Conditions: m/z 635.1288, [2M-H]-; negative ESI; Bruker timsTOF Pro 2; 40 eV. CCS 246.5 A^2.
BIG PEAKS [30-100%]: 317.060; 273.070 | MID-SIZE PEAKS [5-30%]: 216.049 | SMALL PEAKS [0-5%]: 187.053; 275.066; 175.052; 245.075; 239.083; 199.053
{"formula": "C15H14N2O4S", "fragments": "317.060 C15H13N2O4S-, 273.070 C14H13N2O2S-, 216.049 C12H10NOS-", "smiles": "Cc1csc(C(=O)Nc2ccc(C(=O)NCC(=O)O)cc2)c1"}
